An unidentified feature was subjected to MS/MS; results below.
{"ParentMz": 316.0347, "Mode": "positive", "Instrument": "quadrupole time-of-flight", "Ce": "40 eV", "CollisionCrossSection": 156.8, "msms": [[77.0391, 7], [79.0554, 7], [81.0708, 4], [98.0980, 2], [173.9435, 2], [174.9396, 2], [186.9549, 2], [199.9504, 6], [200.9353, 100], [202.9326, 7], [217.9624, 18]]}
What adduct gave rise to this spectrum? [M+H]+. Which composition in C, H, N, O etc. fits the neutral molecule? C13H15BrFNO2. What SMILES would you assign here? c1ccc(F)c(C(=O)NC(CCO)C2CC2)c1Br.
